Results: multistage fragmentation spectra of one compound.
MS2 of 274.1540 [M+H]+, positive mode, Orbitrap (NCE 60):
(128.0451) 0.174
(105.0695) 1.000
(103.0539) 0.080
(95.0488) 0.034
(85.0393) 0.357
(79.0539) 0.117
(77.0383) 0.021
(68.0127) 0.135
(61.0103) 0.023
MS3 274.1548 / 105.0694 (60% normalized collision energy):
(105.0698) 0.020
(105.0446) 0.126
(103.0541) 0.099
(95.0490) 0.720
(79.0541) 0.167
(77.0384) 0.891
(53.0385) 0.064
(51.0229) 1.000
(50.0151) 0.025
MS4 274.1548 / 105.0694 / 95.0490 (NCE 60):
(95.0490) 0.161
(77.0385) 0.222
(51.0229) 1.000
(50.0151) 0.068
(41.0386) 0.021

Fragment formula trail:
C15H20N3O2+, minus C7H11N3O2 gives C8H9+
Formula	C15H19N3O2
Smiles	CC(Nc1cc(=O)n(C(C)C)c(=O)[nH]1)c1ccccc1
Name	Mavacamten
